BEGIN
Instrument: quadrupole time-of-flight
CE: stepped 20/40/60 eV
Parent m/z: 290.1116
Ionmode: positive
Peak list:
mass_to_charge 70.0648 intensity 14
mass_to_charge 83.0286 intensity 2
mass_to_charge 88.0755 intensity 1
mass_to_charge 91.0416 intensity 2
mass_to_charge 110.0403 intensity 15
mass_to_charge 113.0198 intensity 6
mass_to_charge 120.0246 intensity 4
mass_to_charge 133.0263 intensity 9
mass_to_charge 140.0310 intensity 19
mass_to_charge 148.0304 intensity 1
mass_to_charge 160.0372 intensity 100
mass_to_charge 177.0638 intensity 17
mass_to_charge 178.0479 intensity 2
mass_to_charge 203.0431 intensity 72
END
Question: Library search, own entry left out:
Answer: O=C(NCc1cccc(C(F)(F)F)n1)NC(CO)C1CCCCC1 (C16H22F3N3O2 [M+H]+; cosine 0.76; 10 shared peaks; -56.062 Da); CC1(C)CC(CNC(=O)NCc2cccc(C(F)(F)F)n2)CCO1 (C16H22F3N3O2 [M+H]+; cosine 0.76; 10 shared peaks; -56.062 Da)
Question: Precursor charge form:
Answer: [M+H]+
Question: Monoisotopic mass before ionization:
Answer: 289.1038
Question: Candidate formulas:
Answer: C7H20FN5O2S2 (+0.3 ppm), C12H14F3N3O2 (+1.8 ppm), C7H15ClF3N7 (+4.7 ppm), C9H21ClFN3O2S (+5.6 ppm); 27 CHNOPSFCl formulas within 10 ppm
Question: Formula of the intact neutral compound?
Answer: C12H14F3N3O2
Question: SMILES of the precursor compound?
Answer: O=C(NCc1cccc(C(F)(F)F)n1)NC1CC1CO
Question: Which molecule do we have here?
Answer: 3-[(1R,2R)-2-(hydroxymethyl)cyclopropyl]-1-{[6-(trifluoromethyl)pyridin-2-yl]methyl}urea
